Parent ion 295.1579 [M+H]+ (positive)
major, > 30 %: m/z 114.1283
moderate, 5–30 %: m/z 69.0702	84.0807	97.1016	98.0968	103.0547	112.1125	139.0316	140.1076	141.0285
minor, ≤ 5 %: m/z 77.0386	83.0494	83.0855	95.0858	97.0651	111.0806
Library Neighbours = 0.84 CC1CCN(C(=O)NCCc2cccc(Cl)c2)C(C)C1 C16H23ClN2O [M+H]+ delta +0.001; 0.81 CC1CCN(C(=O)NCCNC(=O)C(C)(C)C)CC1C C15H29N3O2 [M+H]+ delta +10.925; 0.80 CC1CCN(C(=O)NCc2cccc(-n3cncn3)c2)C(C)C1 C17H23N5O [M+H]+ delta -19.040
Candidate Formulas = C16H23ClN2O (+2.5 ppm), C14H19FN4O2 (+4.8 ppm), C9H20ClFN8 (+7.7 ppm), C12H27N2O2PS (-8.4 ppm), C17H18N4O (+8.7 ppm); 21 CHNOPSFCl formulas within 10 ppm
Formula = C16H23ClN2O
Diagnostic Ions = 84.0807 = tetrahydropyridinium (piperidine type)
Groups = urea; benzene ring; piperidine; aryl chloride
Smiles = CC1CCN(C(=O)NCCc2cccc(Cl)c2)CC1C
Name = N-[2-(3-chlorophenyl)ethyl]-3,4-dimethylpiperidine-1-carboxamide
Instrument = Bruker timsTOF Pro 2
Collision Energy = 40 eV
Ccs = 166.7
